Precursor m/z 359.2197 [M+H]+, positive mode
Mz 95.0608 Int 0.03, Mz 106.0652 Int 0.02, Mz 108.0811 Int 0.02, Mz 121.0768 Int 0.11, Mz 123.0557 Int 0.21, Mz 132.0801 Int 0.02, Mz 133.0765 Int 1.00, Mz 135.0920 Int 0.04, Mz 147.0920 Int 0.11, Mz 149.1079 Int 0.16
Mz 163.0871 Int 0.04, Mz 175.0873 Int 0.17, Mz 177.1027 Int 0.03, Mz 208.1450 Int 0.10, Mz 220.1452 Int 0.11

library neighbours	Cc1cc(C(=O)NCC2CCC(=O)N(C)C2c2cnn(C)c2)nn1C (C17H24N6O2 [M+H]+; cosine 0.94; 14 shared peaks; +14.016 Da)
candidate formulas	C18H26N6O2 (+2.0 ppm), C17H31ClN4O2 (-3.2 ppm), C11H31FN8S2 (+7.6 ppm); 41 CHNOPSFCl formulas within 10 ppm
formula	C18H26N6O2
precursor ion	C18H27N6O2+
groups	amide, lactam, pyrazole
smiles	CCN1C(=O)CCC(CNC(=O)c2cc(C)n(C)n2)C1c1cnn(C)c1
instrument	Bruker timsTOF Pro 2
collision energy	40 eV
ccs	192.5
